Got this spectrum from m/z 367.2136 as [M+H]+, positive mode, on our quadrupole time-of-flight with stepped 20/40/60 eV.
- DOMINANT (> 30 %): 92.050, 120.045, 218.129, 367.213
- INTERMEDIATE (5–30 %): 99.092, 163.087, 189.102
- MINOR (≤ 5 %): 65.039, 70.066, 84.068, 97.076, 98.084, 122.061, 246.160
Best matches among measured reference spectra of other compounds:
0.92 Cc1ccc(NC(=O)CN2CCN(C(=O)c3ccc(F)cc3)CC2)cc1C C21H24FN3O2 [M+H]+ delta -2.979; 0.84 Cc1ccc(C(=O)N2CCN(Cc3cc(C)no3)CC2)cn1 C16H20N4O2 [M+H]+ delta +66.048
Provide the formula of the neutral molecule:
C21H26N4O2
Q: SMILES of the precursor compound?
Cc1ccc(C(=O)N2CCN(CC(=O)Nc3c(C)cccc3C)CC2)cn1
Identity:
N-(2,6-dimethylphenyl)-2-[4-(6-methylpyridine-3-carbonyl)piperazin-1-yl]acetamide
